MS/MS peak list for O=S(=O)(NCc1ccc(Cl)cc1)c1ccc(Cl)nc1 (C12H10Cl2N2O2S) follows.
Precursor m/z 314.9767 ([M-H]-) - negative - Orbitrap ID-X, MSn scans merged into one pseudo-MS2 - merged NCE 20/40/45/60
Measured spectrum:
314.976|1.00 <C12H9Cl2N2O2S->
64.970|0.27 <HO2S->
111.996|0.25 <C5H3ClN->
175.957|0.13 <C5H3ClNO2S->
63.962|0.07 <O2S->
